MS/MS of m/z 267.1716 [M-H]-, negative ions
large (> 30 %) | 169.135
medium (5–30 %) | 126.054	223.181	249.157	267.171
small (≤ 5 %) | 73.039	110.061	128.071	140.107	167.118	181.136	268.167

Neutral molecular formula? C14H24N2O3
Which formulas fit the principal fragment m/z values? 223.181 C13H23N2O-, 169.135 C9H17N2O-, 140.107 C8H14NO-, 126.054 C6H8NO2-
Tentative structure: CC1CCC(NC(=O)CN2CCC(C(=O)O)C2)CC1
Instrument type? Bruker timsTOF Pro 2
Collision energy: 40 eV
CCS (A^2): 238.1
